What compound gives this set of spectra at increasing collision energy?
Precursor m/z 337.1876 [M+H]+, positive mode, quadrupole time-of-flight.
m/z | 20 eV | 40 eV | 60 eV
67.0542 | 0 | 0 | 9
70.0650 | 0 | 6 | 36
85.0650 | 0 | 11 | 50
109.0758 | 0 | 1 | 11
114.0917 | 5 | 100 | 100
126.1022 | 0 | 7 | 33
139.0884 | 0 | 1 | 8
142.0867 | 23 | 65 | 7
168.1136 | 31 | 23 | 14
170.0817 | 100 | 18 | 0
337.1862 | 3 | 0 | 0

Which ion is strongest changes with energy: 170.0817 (C8H12NO3+) at the low end, 114.0917 (C6H12NO+) at the high end.
1. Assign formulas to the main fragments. 170.0817 C8H12NO3+, 168.1136 C8H14N3O+, 142.0867 C7H12NO2+, 126.1022 C6H12N3+, 114.0917 C6H12NO+, 109.0758 C6H9N2+, 85.0650 C5H9O+, 70.0650 C4H8N+
2. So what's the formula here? C16H24N4O4
3. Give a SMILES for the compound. C1CCC(c2noc(C)n2)CN1C(=O)CN1CCCCC(O)C1=O
